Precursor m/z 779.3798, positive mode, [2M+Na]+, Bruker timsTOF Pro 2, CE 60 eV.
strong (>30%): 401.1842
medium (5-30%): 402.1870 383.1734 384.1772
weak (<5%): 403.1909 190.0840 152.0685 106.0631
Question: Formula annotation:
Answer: C23H26N2O3
Question: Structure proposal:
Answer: CCC(=O)N1CCCCC1C(=O)Nc1cccc(-c2ccc3c(c2)CCO3)c1
